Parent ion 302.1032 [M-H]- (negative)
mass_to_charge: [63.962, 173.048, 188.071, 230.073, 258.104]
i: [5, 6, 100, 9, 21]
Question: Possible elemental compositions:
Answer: C16H17NO5 (-0.6 ppm), C11H18ClN5O3 (+2.2 ppm), C9H17N7O3S (-2.9 ppm), C9H14F5N5O (-4.5 ppm); 19 CHNOPSFCl formulas within 5 ppm
Question: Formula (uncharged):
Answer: C16H17NO5
Question: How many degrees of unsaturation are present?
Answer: 9
Question: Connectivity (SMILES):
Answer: CCOC(=O)c1c(O)cc(=O)n(-c2ccc(OC)cc2)c1C
Question: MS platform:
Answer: Orbitrap ID-X
Question: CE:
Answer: NCE 30%
